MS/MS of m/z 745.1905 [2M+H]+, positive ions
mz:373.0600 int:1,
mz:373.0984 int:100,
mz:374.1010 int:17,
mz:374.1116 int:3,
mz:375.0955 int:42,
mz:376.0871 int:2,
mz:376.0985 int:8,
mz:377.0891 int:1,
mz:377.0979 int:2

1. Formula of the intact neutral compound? C16H21ClN2O4S
2. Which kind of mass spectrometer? Bruker timsTOF Pro 2
3. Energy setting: 40 eV
4. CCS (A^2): 251.1
